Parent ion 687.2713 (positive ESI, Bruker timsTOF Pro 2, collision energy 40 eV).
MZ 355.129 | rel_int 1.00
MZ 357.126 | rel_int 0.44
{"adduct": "[2M+Na]+", "neutral_mass": "332.1404", "formula": "C17H21ClN4O"}
